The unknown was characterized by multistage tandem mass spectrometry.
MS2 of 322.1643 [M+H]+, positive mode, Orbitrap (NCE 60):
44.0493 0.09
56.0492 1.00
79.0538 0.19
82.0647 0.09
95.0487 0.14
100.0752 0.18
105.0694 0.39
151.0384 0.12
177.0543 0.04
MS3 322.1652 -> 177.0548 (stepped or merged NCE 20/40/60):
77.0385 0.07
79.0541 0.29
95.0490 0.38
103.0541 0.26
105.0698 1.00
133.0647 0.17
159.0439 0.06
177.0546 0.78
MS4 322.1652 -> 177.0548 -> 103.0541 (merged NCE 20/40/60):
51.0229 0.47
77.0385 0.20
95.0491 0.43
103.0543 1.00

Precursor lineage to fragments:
C17H24NO5+ -(C7H15NO2)-> C10H9O3+ -(C2H2O3)-> C8H7+
1. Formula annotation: C17H23NO5
2. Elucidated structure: O=C(O)c1ccc(OCC(O)CN2CCOCC23CCC3)cc1
